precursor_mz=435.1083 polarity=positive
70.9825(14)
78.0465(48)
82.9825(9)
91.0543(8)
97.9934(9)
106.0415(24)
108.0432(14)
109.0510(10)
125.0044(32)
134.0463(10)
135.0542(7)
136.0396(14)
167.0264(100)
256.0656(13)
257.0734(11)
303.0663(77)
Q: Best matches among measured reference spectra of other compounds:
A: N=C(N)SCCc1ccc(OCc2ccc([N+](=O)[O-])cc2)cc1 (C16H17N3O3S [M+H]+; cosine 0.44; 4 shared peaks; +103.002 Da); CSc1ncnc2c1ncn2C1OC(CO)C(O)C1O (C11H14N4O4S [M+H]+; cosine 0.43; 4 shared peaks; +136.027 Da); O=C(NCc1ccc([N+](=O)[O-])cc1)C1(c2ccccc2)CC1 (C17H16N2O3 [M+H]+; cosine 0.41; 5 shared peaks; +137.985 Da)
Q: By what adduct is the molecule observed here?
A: [M+H]+
Q: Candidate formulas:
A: C17H18N6O6S (+0.4 ppm), C24H17F2N2O2P (+3.3 ppm), C12H19ClF4N8OS (-3.9 ppm); 148 CHNOPSFCl formulas within 5 ppm
Q: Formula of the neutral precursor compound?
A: C17H18N6O6S
Q: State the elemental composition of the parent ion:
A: C17H19N6O6S+
Q: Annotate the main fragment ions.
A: 303.0663 C12H11N6O2S+; 106.0415 C7H6O+; 78.0465 C6H6+
Q: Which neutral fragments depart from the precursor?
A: C5H8O4 (an anhydropentose) to 303.0663
Q: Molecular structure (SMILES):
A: Nc1nc(SCc2ccc([N+](=O)[O-])cc2)c2ncn(C3OC(CO)C(O)C3O)c2n1
Q: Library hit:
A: NBTGR
Q: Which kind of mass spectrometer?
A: Orbitrap ID-X, MSn scans merged into one pseudo-MS2
Q: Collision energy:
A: NCE 20/30/40/60 merged
